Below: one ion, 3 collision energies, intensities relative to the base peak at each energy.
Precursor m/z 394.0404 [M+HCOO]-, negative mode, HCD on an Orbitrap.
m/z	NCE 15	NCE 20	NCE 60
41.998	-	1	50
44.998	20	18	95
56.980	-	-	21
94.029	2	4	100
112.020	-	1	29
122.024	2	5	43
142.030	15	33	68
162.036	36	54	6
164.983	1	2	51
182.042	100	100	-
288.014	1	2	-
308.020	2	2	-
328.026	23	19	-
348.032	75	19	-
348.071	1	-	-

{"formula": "C14H14F3NO2S2", "smiles": "c1(-c2ccc(C(O)CNC(=O)CCC(F)(F)F)s2)ccsc1"}
